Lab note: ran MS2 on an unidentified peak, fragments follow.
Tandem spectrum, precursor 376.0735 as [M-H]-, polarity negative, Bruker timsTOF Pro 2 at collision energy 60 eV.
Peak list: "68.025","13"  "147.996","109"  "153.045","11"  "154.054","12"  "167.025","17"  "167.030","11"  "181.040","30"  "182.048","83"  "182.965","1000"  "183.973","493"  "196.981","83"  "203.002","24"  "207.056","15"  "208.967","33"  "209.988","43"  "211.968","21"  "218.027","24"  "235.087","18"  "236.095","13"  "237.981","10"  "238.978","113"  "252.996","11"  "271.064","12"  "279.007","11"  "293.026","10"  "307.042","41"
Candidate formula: C17H17Cl2N5O. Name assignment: 4,5-dichloro-2-{3-[(1H-1,2,3-triazol-1-yl)methyl]piperidine-1-carbonyl}-1H-indole. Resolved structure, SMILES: C1CCC(Cn2ccnn2)CN1C(=O)c1cc2c(Cl)c(Cl)ccc2[nH]1.
